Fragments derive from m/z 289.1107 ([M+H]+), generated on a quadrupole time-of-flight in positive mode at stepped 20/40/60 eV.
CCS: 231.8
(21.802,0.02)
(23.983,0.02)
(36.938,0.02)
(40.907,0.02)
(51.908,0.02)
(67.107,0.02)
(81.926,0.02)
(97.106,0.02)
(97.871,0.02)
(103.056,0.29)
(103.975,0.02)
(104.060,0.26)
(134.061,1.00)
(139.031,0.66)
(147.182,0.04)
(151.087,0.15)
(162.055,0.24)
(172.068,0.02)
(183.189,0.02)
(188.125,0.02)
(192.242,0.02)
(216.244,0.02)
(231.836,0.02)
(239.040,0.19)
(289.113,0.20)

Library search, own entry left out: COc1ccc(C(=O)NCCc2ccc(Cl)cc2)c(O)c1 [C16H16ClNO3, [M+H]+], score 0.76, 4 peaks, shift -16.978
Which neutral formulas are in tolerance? C8H19Cl2FN6 (+0.7 ppm), C16H17ClN2O (+1.7 ppm), C11H17FN4O2S (-7.6 ppm), C13H17FO6 (+8.7 ppm); 40 CHNOPSFCl formulas within 10 ppm
Q: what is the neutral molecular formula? C16H17ClN2O
SMILES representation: CC(NCc1cccc(C(N)=O)c1)c1ccc(Cl)cc1
